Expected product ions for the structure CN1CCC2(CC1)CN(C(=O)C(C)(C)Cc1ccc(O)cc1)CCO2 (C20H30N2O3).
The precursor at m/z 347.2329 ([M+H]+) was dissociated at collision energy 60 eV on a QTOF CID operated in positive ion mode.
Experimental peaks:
Major (>30%): [107.050 [C7H7O+]]
Moderate (5-30%): [77.039 [C6H5+],100.076 [C5H10NO+],110.097 [C7H12N+],114.092 [C6H12NO+],121.065 [C8H9O+],128.108 [C7H14NO+]]
Minor (<5%): [79.055 [C6H7+],112.076 [C6H10NO+],149.097 [C10H13O+]]
Ion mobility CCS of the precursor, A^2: 182.2
